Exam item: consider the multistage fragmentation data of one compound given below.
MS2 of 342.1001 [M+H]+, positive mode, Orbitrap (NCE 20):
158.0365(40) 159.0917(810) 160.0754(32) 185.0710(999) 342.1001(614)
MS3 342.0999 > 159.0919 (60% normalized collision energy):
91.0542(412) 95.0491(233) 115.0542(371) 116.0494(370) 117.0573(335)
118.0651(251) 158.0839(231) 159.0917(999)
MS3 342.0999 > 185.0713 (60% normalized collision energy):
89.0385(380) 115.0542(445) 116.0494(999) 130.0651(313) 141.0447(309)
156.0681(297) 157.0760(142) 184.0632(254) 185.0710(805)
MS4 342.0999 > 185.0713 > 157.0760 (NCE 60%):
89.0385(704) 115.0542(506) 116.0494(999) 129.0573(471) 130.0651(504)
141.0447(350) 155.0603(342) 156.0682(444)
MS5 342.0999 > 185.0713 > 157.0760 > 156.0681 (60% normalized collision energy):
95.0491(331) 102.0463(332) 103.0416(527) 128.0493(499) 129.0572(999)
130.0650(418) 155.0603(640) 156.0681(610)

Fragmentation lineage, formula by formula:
C18H17ClN3O2+ -(C8H6ClNO2)-> C10H11N2+
C18H17ClN3O2+ -(C7H8ClNO)-> C11H9N2O+ -(CO)-> C10H9N2+ -(H)-> C10H8N2+
FORMULA: C18H16ClN3O2
CLASS: Organoheterocyclic compounds / Quinolines and derivatives
SMILES: c1cc(Cl)cc(NC(=O)Nc2cc(C)nc3ccccc23)c1OC
